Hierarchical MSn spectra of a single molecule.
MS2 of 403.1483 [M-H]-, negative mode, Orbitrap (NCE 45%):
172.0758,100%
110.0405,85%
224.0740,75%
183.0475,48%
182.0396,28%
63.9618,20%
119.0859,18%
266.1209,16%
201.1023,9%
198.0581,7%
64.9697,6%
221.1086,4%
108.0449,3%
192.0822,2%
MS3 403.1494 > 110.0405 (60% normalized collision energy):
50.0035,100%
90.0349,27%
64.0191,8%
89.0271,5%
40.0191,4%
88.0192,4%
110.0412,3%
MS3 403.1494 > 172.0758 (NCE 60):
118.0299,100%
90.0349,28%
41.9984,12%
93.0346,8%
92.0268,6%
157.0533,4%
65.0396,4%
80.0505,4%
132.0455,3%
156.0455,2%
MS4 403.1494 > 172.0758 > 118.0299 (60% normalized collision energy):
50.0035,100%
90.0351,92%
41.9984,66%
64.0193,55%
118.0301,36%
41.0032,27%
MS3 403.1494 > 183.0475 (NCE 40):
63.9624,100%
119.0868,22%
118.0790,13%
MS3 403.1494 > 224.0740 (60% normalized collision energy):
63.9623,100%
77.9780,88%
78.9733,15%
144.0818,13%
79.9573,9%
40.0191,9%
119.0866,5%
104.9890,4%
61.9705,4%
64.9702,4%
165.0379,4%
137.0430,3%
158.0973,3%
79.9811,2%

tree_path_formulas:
C21H24FN2O3S- -(C15H19NO3S)-> C6H5FN-
C21H24FN2O3S- -(C10H14FNO2S)-> C11H10NO- -(C4H6)-> C7H4NO-
C21H24FN2O3S- -(C12H13FN2O)-> C9H11O2S-
C21H24FN2O3S- -(C10H10FNO)-> C11H14NO2S-
Question: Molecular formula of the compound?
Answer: C21H25FN2O3S
Question: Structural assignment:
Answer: Cc1cc(C)c(S(=O)(=O)N2CCCC(C(=O)Nc3ccccc3F)C2)c(C)c1
